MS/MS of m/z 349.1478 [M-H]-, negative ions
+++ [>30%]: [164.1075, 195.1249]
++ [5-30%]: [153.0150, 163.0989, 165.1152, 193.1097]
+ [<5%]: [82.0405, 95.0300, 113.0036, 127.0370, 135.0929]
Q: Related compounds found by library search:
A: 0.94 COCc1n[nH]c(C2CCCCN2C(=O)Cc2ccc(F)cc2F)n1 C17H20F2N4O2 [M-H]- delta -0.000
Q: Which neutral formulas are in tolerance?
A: C22H23ClN2 (+0.3 ppm), C17H20F2N4O2 (-1.0 ppm), C16H25ClF2N2O2 (-6.2 ppm); 64 CHNOPSFCl formulas within 10 ppm
Q: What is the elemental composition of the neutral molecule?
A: C17H20F2N4O2
Q: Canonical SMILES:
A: COCc1n[nH]c(C2CCCCN2C(=O)Cc2cc(F)ccc2F)n1
Q: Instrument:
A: Bruker timsTOF Pro 2
Q: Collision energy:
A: 60 eV
Q: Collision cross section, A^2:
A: 183.7
